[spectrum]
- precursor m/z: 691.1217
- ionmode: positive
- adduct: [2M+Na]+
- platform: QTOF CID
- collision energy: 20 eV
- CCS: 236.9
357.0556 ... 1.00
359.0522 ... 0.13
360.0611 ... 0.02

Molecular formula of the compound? C12H18N2O5S2
What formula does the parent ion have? C24H36N4NaO10S4+
